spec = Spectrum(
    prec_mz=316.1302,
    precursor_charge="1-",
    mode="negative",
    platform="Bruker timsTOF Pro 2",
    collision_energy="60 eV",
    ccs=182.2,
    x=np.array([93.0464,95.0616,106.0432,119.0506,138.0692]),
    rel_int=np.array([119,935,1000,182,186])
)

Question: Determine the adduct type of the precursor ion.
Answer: [M-H]-
Question: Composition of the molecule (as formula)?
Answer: C16H19N3O4
Question: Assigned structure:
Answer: COc1cc(C(=O)O)ccc1CCNC(=O)c1cc(C)n(C)n1
